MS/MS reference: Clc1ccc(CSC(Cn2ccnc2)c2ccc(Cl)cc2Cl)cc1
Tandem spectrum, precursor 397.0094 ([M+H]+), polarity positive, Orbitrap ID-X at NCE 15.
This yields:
m/z | интенсивность | отнесение
183.003 | 100 | C9H8ClS+
125.015 | 54 | C7H6Cl+
328.972 | 26 | C15H12Cl3S+
397.010 | 7 | C18H16Cl3N2S+
294.985 | 6 | 
158.976 | 2 | C7H5Cl2+
